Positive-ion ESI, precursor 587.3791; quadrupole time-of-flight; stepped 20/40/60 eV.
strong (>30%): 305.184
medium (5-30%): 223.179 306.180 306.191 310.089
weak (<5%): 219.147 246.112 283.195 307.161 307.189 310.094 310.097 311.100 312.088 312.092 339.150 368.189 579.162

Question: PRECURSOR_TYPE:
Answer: [2M+Na]+
Question: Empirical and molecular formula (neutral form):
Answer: C15H26N2O3
Question: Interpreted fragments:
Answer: 305.184 C15H26N2NaO3+, 219.147 C11H20N2NaO+
Question: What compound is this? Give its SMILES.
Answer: CC(CC(=O)O)N1CCN(C(=O)CCC2CCC2)CC1
